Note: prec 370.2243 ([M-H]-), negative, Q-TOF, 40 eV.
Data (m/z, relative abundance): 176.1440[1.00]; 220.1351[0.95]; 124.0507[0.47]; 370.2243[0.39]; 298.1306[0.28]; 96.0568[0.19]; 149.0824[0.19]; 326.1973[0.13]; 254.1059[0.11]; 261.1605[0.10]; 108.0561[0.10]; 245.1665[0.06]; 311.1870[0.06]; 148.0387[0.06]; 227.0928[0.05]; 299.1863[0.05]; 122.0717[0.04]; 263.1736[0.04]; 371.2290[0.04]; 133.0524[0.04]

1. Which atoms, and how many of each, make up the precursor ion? C20H28N5O2-
2. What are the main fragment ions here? 326.1973 C18H24N5O-, 298.1306 C15H16N5O2-, 261.1605 C15H21N2O2-, 254.1059 C13H12N5O-, 176.1440 C12H18N-, 149.0824 C7H9N4-, 124.0507 C5H6N3O-, 96.0568 C4H6N3-
3. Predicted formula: C20H29N5O2
4. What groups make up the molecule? amide; aniline nitrogen; benzene ring; morpholine
5. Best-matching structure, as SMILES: O1CCN(C(=O)c2ccc(N(CC)CCCC)cc2)CC1c1nc(C)n[nH]1
